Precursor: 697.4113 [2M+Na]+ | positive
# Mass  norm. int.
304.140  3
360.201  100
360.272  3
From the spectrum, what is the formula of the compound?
C16H27N5O3
What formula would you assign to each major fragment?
360.201 C16H27N5NaO3+; 304.140 C14H18N5O3+
In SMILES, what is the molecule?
CC(C)(C)n1ncnc1CNC(=O)N1CC(C)OC2(CCOC2)C1
MS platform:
Bruker timsTOF Pro 2
Energy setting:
40 eV
Collision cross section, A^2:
257.7
